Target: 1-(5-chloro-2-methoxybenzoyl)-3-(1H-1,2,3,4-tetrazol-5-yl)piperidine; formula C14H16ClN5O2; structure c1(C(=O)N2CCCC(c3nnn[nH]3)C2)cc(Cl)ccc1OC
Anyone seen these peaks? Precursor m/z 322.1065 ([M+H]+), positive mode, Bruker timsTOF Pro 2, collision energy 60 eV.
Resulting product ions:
74.0168;0.02 [C6H2+] / 75.0239;0.08 [C6H3+] / 77.0397;0.13 [C6H5+] / 84.9853;0.02 / 97.9930;0.08 [C5H3Cl+] / 111.0004;0.75 [C6H4Cl+] / 125.9875;1.00 / 153.9828;0.19 / 169.0060;0.36 [C8H6ClO2+]
